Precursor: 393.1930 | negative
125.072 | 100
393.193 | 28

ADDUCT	[M-H]-
FORMULA	C22H26N4O3
NAME	3-{4-[(5-tert-butyl-1,2,4-oxadiazol-3-yl)methyl]piperazine-1-carbonyl}naphthalen-2-ol
SMILES	CC(C)(C)c1nc(CN2CCN(C(=O)c3cc4ccccc4cc3O)CC2)no1
INSTRUMENT	Bruker timsTOF Pro 2
COLLISION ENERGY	20 eV
CCS	197.6
